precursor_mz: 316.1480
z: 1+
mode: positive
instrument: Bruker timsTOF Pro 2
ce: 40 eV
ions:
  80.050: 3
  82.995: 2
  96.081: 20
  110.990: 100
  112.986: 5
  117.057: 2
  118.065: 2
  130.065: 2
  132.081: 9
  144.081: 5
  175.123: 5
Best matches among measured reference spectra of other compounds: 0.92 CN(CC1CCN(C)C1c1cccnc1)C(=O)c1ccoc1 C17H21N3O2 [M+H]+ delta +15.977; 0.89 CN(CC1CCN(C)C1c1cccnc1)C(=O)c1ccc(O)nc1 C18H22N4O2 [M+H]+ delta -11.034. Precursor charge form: [M+H]+. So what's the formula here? C17H21N3OS. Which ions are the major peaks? 175.123 C11H15N2+, 144.081 C10H10N+, 132.081 C9H10N+, 110.990 C5H3OS+, 96.081 C6H10N+, 80.050 C5H6N+. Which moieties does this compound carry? amide; tertiary amine; pyridine; pyrrolidine; thiophene. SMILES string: CN(CC1CCN(C)C1c1cccnc1)C(=O)c1ccsc1.
